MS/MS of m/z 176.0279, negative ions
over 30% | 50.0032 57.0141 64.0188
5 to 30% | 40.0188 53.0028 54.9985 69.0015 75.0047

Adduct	[M-H]-
Formula	C5H5F2N3O2
Groups	carboxylic acid
Smiles	Cn1nnc(C(=O)O)c1C(F)F
Instrument	Orbitrap ID-X
Collision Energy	NCE 60%
